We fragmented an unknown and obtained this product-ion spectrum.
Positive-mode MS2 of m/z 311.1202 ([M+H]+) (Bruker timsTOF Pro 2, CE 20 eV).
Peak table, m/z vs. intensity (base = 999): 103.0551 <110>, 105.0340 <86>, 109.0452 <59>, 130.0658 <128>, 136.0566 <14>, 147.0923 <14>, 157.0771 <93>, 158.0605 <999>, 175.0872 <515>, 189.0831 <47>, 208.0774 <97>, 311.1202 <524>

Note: [M+H]+ assumed; M = 311.1202 - 1.0073 = 310.1129 Da.
Elemental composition C18H15FN2O2 (+3.8 ppm, RDBE 12), picked from 47 formulas within 10 ppm.
Sub-formulas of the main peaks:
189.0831 C11H10FN2+, loss of C7H6O2
158.0605 C10H8NO+, loss of C8H8FNO
109.0452 C7H6F+, loss of C11H10N2O2; fluorobenzyl
Each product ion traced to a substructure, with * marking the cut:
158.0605 *Cc1coc(-c2ccccc2)n1
109.0452 *Cc1ccccc1F
The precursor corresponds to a C18H15FN2O2 species with structure O=C(Cc1ccccc1F)NCc1coc(-c2ccccc2)n1.
